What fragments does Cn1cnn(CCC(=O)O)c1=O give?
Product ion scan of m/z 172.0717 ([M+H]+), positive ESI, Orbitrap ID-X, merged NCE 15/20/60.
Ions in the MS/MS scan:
MZ:43.0289 abundance:4
MZ:55.0176 abundance:21 assignment:C3H3O+
MZ:55.0288 abundance:6
MZ:100.0503 abundance:71 assignment:C3H6N3O+
MZ:112.0503 abundance:37 assignment:C4H6N3O+
MZ:154.0608 abundance:100 assignment:C6H8N3O2+
MZ:172.0722 abundance:12 assignment:C6H10N3O3+
